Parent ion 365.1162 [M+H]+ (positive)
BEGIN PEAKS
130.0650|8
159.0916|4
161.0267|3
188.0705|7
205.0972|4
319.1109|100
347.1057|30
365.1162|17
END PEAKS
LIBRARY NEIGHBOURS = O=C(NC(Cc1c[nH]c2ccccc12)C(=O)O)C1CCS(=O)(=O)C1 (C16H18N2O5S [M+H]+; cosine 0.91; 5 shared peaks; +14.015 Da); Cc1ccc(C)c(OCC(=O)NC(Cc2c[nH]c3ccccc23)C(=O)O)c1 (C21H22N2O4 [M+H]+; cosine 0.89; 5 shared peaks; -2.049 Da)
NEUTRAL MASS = 364.1093
FORMULA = C17H20N2O5S
PRECURSOR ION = C17H21N2O5S+
FRAGMENTS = 347.1057 C17H19N2O4S+, 319.1109 C16H19N2O3S+, 188.0705 C11H10NO2+, 159.0916 C10H11N2+, 130.0650 C9H8N+
DIAGNOSTIC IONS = 159.0916 = tryptophan immonium; 130.0650 = indolylmethyl (quinolinium)
SMILES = O=C(CC1CCS(=O)(=O)C1)NC(Cc1c[nH]c2ccccc12)C(=O)O
INSTRUMENT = Orbitrap ID-X
COLLISION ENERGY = NCE 15%
